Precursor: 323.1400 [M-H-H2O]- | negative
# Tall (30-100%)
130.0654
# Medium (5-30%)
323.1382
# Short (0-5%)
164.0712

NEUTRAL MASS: 342.1580
FORMULA: C19H22N2O4
FRAGMENTS: 164.0712 C9H10NO2-, 130.0654 C9H8N-
SMILES: COc1ccc(CNC(=O)NC2c3ccccc3CC2O)cc1OC
INSTRUMENT: Bruker timsTOF Pro 2
COLLISION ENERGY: 20 eV
CCS: 182.8
